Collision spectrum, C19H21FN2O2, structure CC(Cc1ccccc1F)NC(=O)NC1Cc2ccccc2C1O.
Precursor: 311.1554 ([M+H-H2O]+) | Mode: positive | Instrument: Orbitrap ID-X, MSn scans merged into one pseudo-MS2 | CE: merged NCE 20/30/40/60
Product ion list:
S (over 30%): 115.0541 [C9H7+] 117.0572 [C8H7N+] 132.0807 [C9H10N+]
M (5 to 30%): 89.0385 [C7H5+] 90.0463 [C7H6+] 130.0649 [C9H8N+]
W (up to 5%): 63.0229 65.0385 91.0541 [C7H7+] 105.0697 [C8H9+] 131.0728 [C9H9N+]
